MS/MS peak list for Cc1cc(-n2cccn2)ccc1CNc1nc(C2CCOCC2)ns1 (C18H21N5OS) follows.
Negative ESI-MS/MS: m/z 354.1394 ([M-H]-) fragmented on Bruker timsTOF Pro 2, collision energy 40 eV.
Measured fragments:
INTENSE, 30-100%: [184.055 142.033 211.099]
MODERATE, 5-30%: [112.023]
Collision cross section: 195.0
